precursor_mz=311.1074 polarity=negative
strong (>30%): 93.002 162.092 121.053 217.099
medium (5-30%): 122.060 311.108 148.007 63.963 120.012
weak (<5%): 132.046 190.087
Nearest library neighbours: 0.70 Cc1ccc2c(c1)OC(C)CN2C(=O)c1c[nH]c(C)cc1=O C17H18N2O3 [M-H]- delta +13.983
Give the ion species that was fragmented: [M-H]-
Which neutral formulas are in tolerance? C14H20N2O4S (+1.0 ppm), C7H15ClF2N10 (+2.9 ppm), C14H20F4OS (-7.8 ppm), C11H24N2O4S2 (-9.8 ppm); 51 CHNOPSFCl formulas within 10 ppm
Molecular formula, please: C14H20N2O4S
Exercise: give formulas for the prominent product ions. 217.099 C12H13N2O2-; 162.092 C10H12NO-; 122.060 C7H8NO-; 121.053 C7H7NO-; 93.002 C2H5O2S-
Molecule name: N-[2-(2,7-dimethyl-3,4-dihydro-2H-1,4-benzoxazin-4-yl)-2-oxoethyl]ethane-1-sulfonamide
Tentative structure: N(CC(=O)N1CC(C)Oc2cc(C)ccc21)S(=O)(=O)CC
Instrument: Bruker timsTOF Pro 2
Collision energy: 20/40/60 eV combined
CCS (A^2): 172.1
